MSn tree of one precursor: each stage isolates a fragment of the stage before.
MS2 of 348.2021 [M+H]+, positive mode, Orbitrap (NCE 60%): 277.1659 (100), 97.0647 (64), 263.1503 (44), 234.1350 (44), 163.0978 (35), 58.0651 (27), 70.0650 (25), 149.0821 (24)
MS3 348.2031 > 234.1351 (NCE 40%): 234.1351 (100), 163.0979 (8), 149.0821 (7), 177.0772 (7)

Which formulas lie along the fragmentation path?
C17H26N5O3+ -(C6H10O2)-> C11H16N5O+
{"formula": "C17H25N5O3", "smiles": "CN1CCN(c2cc(N3CCOC4(CCCOC4)C3)ncn2)CC1=O"}
